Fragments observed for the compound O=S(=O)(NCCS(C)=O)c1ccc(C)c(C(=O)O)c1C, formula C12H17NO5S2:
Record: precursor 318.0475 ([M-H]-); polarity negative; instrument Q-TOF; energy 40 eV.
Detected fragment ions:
77.0072 33
105.0713 9
106.0338 16
169.0331 100
169.9953 24
184.0442 18
196.0436 4
210.0594 19
CCS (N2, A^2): 163.8
